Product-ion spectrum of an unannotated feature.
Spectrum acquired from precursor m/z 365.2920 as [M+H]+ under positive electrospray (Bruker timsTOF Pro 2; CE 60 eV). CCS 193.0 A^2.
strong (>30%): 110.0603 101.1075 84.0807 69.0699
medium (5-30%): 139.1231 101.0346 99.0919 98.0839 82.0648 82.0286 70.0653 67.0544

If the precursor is [M+H]+, then M = 365.2920 - 1.0073 = 364.2847 Da.
Accurate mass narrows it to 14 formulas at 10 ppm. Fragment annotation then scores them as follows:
C20H36N4O2 +2.5 ppm, 100%
C13H33FN10O +6.7 ppm, 82%
C16H32N10 +9.8 ppm, 83%
Unlike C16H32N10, C20H36N4O2 can explain m/z 101.0346, namely as C3H5N2O2+.
C20H36N4O2 is favoured by the fragmentation data (+2.5 ppm; RDBE 5).
The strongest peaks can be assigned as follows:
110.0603 C6H8NO+, loss of C14H29N3O
101.1075 C5H13N2+, loss of C15H24N2O2
98.0839 C5H10N2+, loss of C15H27N2O2
84.0807 C5H10N+, loss of C15H27N3O2; tetrahydropyridinium (piperidine type)
82.0648 C5H8N+, loss of C15H29N3O2
69.0699 C5H9+, loss of C15H28N4O2
67.0544 C5H7+, loss of C15H30N4O2
Each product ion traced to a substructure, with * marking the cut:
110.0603 *C(=O)N1CCC(*)CC1
101.1075 *N1CCN(C)CC1
98.0839 *N1CCN(C)CC1
82.0648 *C1CCN(*)CC1
Structure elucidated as CC1CCCC(NC(=O)C(=O)N2CCC(N3CCN(C)CC3)CC2)CC1; its formula is C20H36N4O2.
